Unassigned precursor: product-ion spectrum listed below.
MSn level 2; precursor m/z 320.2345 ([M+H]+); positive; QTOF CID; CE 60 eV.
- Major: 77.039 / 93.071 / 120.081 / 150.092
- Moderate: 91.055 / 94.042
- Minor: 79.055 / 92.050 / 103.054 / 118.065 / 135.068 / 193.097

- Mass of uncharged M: 319.2260
- Which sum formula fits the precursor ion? C18H30N3O2+
- Which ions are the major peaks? 150.092 C9H12NO+, 135.068 C8H9NO+, 120.081 C8H10N+, 118.065 C8H8N+, 93.071 C7H9+, 91.055 C7H7+, 79.055 C6H7+
- Interpret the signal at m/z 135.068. C8H9NO+
- Name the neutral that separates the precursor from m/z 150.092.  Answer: C9H18N2O
- Which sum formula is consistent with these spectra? C18H29N3O2
- What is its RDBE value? 6
- Which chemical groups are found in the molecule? methoxy; urea; pyridine
- Write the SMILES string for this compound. O=C(NCc1ncc(C)c(OC)c1C)N(C)C1CCCCCC1
